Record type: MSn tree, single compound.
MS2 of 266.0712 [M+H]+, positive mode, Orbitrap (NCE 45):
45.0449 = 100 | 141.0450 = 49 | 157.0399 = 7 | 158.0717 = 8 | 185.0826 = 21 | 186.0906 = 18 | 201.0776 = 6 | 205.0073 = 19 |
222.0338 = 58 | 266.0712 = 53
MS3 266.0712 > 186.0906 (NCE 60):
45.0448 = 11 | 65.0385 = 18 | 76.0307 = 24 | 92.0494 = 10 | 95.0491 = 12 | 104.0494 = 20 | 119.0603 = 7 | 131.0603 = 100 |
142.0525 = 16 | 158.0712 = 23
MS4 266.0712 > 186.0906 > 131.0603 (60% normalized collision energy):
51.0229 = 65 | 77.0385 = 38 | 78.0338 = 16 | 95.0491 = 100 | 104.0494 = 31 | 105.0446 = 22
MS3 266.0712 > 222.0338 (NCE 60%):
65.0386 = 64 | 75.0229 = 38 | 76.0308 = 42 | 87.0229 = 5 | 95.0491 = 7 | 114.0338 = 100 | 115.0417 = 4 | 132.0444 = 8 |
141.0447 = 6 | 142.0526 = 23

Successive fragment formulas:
C10H12N5O2S+ -(H2NO2S)-> C10H10N4+
C10H12N5O2S+ -(CH4N2)-> C9H8N3O2S+
formula	C10H11N5O2S
class	Benzenoids > Benzene and substituted derivatives > Benzenesulfonamides
smiles	Nc1cc(Nc2ccc(S(N)(=O)=O)cc2)ncn1
name	4-[(6-AMINO-4-PYRIMIDINYL)AMINO]BENZENESULFONAMIDE
